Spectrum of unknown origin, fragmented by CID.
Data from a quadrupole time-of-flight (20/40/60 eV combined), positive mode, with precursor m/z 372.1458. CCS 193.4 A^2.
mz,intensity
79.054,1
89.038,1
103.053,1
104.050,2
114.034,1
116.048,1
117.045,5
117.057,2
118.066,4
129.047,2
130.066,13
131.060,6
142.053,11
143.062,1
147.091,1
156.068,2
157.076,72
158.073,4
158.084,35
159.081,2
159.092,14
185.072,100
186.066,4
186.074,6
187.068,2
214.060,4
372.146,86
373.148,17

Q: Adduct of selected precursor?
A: [M+H]+
Q: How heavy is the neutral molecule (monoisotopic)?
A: 371.1382
Q: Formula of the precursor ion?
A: C21H18N5O2+
Q: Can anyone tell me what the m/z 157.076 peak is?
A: C10H9N2+
Q: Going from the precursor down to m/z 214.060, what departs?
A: C10H10N2
Q: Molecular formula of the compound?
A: C21H17N5O2
Q: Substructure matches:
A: amide; benzene ring
Q: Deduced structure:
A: Cc1nc2ccc(C(=O)Nc3ccc(Oc4cnccn4)cc3)cc2nc1C
